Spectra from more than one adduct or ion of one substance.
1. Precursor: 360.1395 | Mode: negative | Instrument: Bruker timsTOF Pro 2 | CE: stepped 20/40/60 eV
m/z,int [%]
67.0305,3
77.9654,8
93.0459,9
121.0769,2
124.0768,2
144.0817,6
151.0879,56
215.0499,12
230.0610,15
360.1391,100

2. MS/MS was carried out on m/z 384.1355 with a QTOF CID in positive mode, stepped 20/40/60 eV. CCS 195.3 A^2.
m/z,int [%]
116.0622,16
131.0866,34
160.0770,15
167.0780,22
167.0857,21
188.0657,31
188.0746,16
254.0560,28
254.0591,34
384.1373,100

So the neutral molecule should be 361.1468 from 360.1395 as [M-H]-, 361.1463 from 384.1355 as [M+Na]+.
Candidate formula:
C18H23N3O3S
Fragmentation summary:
from the [M+Na]+ precursor, 254.0591 C10H12N3O3S+; 131.0866 C10H11+; 116.0622 C9H8+
Report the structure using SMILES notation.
Cc1ccc2c(c1)CCC2NS(=O)(=O)c1cnn(C2CCOCC2)c1
Name:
N-(5-methyl-2,3-dihydro-1H-inden-1-yl)-1-(oxan-4-yl)-1H-pyrazole-4-sulfonamide
